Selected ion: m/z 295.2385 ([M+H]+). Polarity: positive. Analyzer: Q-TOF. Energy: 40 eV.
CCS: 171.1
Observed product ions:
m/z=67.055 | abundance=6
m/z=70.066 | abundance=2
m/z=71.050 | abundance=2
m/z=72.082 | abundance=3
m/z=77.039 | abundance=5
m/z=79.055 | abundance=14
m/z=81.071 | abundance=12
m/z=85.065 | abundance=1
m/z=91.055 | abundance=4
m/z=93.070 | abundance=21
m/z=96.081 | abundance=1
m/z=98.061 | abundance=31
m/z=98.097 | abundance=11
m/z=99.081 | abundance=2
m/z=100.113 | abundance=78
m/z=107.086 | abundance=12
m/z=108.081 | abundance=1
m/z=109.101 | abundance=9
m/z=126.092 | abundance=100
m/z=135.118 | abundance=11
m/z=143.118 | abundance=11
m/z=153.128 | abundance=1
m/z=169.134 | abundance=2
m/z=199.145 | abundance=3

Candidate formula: C17H30N2O2. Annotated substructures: urea. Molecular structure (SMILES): C=C(C)CN(CC)C(=O)NC1CCOC2(CCCCC2)C1.
